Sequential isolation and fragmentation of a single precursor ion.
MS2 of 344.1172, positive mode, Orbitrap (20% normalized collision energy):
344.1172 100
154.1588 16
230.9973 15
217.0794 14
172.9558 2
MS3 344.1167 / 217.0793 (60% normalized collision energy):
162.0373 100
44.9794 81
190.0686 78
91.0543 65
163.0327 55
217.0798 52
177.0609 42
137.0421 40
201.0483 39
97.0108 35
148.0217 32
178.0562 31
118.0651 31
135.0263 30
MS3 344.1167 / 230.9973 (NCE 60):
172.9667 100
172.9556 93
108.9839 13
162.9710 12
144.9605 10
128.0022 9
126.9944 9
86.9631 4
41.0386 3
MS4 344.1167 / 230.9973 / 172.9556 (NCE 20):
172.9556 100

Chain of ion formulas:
C17H24Cl2NO2+, minus C7H15N gives C10H9Cl2O2+, minus C3H6O gives C7H3Cl2O+
{"adduct": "[M+H]+", "formula": "C17H23Cl2NO2", "smiles": "CC(CN1C(C)CCCC1C)OC(=O)c1ccc(Cl)cc1Cl"}
